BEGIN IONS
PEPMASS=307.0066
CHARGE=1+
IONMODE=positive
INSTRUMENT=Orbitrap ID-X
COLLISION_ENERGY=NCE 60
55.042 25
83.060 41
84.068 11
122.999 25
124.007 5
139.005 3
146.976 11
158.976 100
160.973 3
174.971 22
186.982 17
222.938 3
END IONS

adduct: [M+H]+
neutral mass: 305.9997
formula: C11H12Cl2N2O2S
fragments: 158.976 C7H5Cl2+; 146.976 C6H5Cl2+; 124.007 C7H5Cl+; 122.999 C7H4Cl+; 84.068 C4H8N2+; 83.060 C4H7N2+; 55.042 C3H5N+
rdbe: 6
smiles: CC1=NCCN1S(=O)(=O)c1cc(C)c(Cl)cc1Cl
